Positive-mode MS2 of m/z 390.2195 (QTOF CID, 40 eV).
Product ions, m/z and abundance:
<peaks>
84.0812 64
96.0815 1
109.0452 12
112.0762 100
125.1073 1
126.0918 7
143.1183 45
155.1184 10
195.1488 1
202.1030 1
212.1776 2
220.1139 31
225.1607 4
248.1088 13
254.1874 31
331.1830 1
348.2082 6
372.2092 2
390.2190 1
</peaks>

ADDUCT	[M+H]+
NEUTRAL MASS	389.2115
PRECURSOR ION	C21H29FN3O3+
FRAGMENTS	248.1088 C14H15FNO2+; 220.1139 C13H15FNO+; 155.1184 C8H15N2O+; 143.1183 C7H15N2O+; 126.0918 C7H12NO+; 112.0762 C6H10NO+; 109.0452 C7H6F+; 84.0812 C5H10N+
DIAGNOSTIC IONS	109.0452 = fluorobenzyl; 84.0812 = tetrahydropyridinium (piperidine type)
FORMULA	C21H28FN3O3
RDBE	9
GROUPS	amide, benzene ring, piperidine, aryl fluoride
SMILES	CC(=O)NC1CCCN(C(=O)C2CCCN(C(=O)Cc3ccc(F)cc3)C2)C1
